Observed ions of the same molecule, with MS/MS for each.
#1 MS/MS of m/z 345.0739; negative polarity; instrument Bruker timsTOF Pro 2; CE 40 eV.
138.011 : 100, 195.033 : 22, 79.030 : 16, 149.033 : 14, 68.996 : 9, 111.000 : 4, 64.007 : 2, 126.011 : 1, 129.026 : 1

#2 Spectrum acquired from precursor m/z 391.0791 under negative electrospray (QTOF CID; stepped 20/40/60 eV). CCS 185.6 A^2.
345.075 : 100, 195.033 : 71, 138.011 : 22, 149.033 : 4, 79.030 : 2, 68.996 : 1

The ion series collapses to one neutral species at 346.0812 from 345.0739 as [M-H]-; 346.0809 from 391.0791 as [M+HCOO]-.
Q: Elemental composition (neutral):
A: C14H14ClF3N4O
Q: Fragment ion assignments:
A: from the [M-H]- precursor, 195.033 C9H8ClN2O-; 149.033 C5H4F3N2-; 138.011 C7H5ClN-; 79.030 C4H3N2-; 68.996 CF3-
Q: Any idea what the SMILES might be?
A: CNC(=O)c1ccc(Cl)c(NCc2cc(C(F)(F)F)nn2C)c1
